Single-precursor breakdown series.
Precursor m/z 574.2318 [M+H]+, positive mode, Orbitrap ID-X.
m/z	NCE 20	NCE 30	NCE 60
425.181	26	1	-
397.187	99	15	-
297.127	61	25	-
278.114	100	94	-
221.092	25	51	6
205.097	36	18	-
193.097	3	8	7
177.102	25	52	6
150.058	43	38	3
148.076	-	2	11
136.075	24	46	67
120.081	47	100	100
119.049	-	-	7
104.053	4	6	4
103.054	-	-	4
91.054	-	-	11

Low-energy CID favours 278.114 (C13H16N3O4+), whereas high-energy CID favours 120.081 (C8H10N+).
Question: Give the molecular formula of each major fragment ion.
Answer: 425.181 C22H25N4O5+; 397.187 C21H25N4O4+; 297.127 C14H21N2O3S+; 278.114 C13H16N3O4+; 221.092 C11H13N2O3+; 205.097 C11H13N2O2+; 177.102 C10H13N2O+; 150.058 C5H12NO2S+
Question: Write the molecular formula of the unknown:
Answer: C27H35N5O7S
Question: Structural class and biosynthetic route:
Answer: Amino acids and Peptides; Small peptides
Question: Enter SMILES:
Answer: OC(=O)C(CCSC)NC(=O)C(Cc1ccccc1)NC(=O)CNC(=O)CNC(=O)C(N)Cc1ccc(O)cc1
Question: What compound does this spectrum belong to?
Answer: MET-enkephalin
Question: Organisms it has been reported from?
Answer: Mytilus edulis
